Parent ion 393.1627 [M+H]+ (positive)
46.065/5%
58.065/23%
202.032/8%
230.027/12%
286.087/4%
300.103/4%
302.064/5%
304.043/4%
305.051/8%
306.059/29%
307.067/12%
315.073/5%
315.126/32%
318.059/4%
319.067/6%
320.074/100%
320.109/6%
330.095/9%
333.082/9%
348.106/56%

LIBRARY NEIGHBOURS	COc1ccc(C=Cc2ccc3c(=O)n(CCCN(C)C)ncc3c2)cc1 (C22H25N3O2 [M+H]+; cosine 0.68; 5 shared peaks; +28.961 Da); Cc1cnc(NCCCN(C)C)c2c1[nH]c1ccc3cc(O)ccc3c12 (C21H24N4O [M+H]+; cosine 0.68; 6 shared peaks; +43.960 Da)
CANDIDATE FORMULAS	C14H28Cl2F2N4O2 (-0.8 ppm), C23H24N2O2S (-1.1 ppm), C14H30ClFN2O5S (+1.6 ppm); 59 CHNOPSFCl formulas within 5 ppm
FORMULA	C23H24N2O2S
FRAGMENTS	348.106 C21H18NO2S+; 333.082 C20H15NO2S+; 330.095 C21H16NOS+; 320.074 C19H14NO2S+; 307.067 C18H13NO2S+; 306.059 C18H12NO2S+; 230.027 C12H8NO2S+; 58.065 C3H8N+
NEUTRAL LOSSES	C2H7N (dimethylamine or ethylamine) to 348.106
DIAGNOSTIC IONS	58.065 = dimethyliminium
SMILES	Cc1cc(O)c(-c2ccc(C(C)CN(C)C)cc2)c2c1[nH]c(=O)c1sccc12
INSTRUMENT	Orbitrap ID-X
COLLISION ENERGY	45% (normalized)
